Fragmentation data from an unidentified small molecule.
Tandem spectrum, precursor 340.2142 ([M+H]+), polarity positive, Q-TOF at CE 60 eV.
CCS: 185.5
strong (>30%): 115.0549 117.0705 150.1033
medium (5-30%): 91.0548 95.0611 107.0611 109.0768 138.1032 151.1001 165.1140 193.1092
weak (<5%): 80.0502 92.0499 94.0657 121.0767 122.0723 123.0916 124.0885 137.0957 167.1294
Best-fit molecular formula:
C19H25N5O
Detected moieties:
aniline nitrogen; urea; benzene ring; pyrimidine
Inferred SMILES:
Cc1cc(CNC(=O)N(C)C2CCc3ccccc32)nc(N(C)C)n1
Annotated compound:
3-(2,3-dihydro-1H-inden-1-yl)-1-{[2-(dimethylamino)-6-methylpyrimidin-4-yl]methyl}-3-methylurea
